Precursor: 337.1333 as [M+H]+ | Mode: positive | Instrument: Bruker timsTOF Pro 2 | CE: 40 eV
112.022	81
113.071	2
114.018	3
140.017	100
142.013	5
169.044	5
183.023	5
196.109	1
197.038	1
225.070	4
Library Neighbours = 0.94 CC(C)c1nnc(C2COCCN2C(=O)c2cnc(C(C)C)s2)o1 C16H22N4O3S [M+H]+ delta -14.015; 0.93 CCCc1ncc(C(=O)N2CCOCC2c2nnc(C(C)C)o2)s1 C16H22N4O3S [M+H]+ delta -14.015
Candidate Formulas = C15H20N4O3S (+1.2 ppm), C18H16F4N2 (+3.2 ppm), C12H19ClF2N6O (-5.0 ppm), C14H23Cl2FN4 (-7.0 ppm); 64 CHNOPSFCl formulas within 10 ppm
Formula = C15H20N4O3S
Fragments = 169.044 C7H9N2OS+; 140.017 C6H6NOS+; 112.022 C5H6NS+
Groups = amide; morpholine; thiazole
Smiles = CC(C)c1nnc(C2COCCN2C(=O)c2cnc(CC)s2)o1
